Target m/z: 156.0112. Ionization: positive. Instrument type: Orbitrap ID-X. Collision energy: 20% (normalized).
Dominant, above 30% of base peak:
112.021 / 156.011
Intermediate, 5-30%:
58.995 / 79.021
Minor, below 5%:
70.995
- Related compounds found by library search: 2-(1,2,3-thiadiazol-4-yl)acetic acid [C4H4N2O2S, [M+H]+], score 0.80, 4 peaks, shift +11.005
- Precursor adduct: [M+H-H2O]+
- Based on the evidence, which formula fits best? C6H7NO3S
- Main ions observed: 112.021 C5H6NS+
- What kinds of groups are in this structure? carboxylic acid; alcohol; thiazole
- What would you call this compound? 2-(1-hydroxyethyl)-1,3-thiazole-5-carboxylic acid
- Predicted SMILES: CC(O)c1ncc(C(=O)O)s1
